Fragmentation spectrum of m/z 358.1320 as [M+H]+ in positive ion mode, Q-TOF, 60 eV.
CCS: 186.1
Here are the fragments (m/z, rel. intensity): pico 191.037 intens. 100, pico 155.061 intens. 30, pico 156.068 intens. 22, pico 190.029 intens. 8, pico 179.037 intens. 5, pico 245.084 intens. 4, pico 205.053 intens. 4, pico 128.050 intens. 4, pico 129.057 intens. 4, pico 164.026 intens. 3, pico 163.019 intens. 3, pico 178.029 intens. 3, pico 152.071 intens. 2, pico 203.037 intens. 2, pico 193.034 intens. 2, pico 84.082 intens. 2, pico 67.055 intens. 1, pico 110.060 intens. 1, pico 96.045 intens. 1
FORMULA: C19H20ClN3O2
SMILES: O=C1CCCC(=O)N1C1CCN(c2ccnc3c(Cl)cccc23)CC1
